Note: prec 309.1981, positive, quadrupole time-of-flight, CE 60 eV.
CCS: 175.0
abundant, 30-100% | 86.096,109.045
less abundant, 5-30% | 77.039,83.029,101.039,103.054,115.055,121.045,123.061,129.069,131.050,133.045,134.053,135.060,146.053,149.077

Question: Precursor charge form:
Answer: [M+H]+
Question: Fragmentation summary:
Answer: 146.053 C10H7F+; 121.045 C8H6F+; 109.045 C7H6F+; 103.054 C8H7+; 86.096 C5H12N+
Question: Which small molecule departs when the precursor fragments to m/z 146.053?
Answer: C7H19N2O2
Question: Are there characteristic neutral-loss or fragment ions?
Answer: 109.045 = fluorobenzyl; 77.039 = phenyl
Question: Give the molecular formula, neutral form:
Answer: C17H25FN2O2
Question: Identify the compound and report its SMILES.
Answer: CCN(CC)CC(=O)NC1(c2cccc(F)c2)CCOCC1
